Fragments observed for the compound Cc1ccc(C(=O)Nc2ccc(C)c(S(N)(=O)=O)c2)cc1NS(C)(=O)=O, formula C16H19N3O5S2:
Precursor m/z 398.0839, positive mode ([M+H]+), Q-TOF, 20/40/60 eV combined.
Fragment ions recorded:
{398.083, 35%} {254.105, 100%} {253.097, 76%} {239.082, 37%} {238.083, 28%} {226.109, 34%} {225.102, 44%} {211.088, 33%}
